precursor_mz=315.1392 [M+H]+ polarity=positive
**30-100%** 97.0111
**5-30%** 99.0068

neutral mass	314.1314
candidate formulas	C15H18N6S (+1.8 ppm), C7H14F4N10 (-6.3 ppm), C14H25F3S2 (-9.7 ppm); 46 CHNOPSFCl formulas within 10 ppm
formula	C15H18N6S
rdbe	10
smiles	c1cscc1CN1CCN(c2cncc3nc(C)nn23)CC1
instrument	Bruker timsTOF Pro 2
collision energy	40 eV
ccs	171.1
